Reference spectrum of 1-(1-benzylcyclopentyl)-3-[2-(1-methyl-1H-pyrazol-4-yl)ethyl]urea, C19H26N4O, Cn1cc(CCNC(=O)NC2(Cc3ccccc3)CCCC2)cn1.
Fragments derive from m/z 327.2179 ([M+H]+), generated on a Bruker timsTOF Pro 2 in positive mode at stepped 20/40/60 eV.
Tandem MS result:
327.2179:6[C19H27N4O+] 169.1090:28[C7H13N4O+] 152.0827:26[C7H10N3O+] 126.1034:25[C6H12N3+] 109.0768:100[C6H9N2+] 91.0548:15[C7H7+] 82.0654:3[C5H8N+]
CCS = 173.3
